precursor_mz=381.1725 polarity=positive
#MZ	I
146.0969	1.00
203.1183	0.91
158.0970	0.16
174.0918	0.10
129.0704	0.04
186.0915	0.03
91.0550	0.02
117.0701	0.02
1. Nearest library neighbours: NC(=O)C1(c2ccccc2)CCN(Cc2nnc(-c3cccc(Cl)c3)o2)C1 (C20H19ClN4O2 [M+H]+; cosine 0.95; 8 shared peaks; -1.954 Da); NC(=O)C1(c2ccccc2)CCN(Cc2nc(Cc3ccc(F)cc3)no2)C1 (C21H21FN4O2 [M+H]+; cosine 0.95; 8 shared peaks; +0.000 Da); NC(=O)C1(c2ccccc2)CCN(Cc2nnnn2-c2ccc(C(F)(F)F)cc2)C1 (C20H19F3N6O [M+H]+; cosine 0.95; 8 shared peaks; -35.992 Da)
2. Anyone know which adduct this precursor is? [M+H]+
3. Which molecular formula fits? C21H21FN4O2
4. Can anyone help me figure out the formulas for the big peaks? 203.1183 C12H15N2O+, 186.0915 C12H12NO+, 174.0918 C11H12NO+, 158.0970 C11H12N+, 146.0969 C10H12N+
5. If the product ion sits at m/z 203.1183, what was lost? C9H7FN2O
6. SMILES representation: NC(=O)C1(c2ccccc2)CCN(Cc2nc(Cc3cccc(F)c3)no2)C1
7. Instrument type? Bruker timsTOF Pro 2
8. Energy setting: 40 eV
9. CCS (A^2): 186.7
